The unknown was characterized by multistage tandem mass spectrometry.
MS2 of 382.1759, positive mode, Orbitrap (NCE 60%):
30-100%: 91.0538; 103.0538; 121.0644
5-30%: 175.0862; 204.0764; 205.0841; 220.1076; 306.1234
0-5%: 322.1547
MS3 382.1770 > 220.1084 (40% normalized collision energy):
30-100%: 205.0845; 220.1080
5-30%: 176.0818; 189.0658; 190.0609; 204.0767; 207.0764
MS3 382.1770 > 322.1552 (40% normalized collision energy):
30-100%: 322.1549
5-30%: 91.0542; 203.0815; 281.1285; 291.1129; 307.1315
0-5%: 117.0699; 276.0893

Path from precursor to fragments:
C21H24N3O4+ -(C10H10O2)-> C11H14N3O2+
C21H24N3O4+ -(C2H4O2)-> C19H20N3O2+
Adduct	[M+H]+
Formula	C21H23N3O4
Smiles	c1ccccc1CC(NC(=O)c1cc(C(C)C)nc2onc(C)c12)C(=O)OC
Name	EiM08-20111
